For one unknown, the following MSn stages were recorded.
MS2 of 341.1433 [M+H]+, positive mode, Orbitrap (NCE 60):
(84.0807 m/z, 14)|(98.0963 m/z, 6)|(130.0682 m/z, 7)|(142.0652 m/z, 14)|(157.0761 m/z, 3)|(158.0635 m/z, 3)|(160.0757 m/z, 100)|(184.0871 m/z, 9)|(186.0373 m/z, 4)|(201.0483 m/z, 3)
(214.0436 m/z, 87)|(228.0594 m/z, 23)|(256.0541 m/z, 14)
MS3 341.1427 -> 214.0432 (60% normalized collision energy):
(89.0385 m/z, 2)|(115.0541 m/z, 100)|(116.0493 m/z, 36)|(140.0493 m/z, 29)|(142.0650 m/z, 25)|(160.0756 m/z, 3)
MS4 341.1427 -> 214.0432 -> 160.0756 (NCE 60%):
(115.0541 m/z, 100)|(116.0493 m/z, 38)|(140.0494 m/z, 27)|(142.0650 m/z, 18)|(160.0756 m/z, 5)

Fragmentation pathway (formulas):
C18H21N4OS+ -(C7H13NO)-> C11H8N3S+
1. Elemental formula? C18H20N4OS
2. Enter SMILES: c1(SCC(=O)N2CCCCC2)nnc2cc(C)c3ccccc3n12
